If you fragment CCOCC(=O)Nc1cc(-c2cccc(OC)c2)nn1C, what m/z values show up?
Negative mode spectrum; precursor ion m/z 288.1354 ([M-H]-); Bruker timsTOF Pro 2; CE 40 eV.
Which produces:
118.030,2 | 156.033,3 | 171.043,3 | 186.067,14 (C10H8N3O-) | 187.075,31 |
199.038,21 | 200.083,2 (C11H10N3O-) | 202.098,23 (C11H12N3O-) | 214.062,100 (C11H8N3O2-)
